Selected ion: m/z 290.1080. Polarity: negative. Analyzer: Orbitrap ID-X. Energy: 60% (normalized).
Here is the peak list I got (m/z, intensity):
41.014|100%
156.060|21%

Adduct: [M-H]-
Candidate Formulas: C13H17N5OS (-0.4 ppm), C12H19ClFN3O2 (+1.0 ppm), C8H20F2N3O4P (-2.3 ppm), C12H21NO5S (+4.2 ppm), C10H18FN5O2S (-4.3 ppm); 14 CHNOPSFCl formulas within 5 ppm
Formula: C13H17N5OS
Fragments: 156.060 C6H10N3S-, 41.014 CHN2-
Groups: urea; pyridine
Smiles: CC(C)(C)c1nsc(NC(=O)NCc2cccnc2)n1
